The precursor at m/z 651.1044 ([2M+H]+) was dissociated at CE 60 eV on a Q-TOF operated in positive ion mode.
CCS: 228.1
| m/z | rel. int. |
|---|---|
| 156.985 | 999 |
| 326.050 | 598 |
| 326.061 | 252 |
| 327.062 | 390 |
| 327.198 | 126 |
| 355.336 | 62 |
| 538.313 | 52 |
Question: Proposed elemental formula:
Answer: C13H12ClF4NO2
Question: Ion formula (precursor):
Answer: C26H25Cl2F8N2O4+
Question: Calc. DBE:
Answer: 6
Question: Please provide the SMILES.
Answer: C(F)(F)(F)C1(O)CCN(C(=O)c2ccc(F)c(Cl)c2)CC1
